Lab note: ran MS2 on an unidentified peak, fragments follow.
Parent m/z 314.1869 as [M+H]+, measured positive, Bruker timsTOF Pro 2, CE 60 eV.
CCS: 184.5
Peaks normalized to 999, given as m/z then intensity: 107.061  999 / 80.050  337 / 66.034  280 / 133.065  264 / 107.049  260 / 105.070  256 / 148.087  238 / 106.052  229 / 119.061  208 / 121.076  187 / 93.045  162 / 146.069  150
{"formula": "C18H23N3O2", "smiles": "COCc1nc(C)cc(N2CCC(c3ccc(O)cc3)CC2)n1", "name": "4-{1-[2-(methoxymethyl)-6-methylpyrimidin-4-yl]piperidin-4-yl}phenol"}
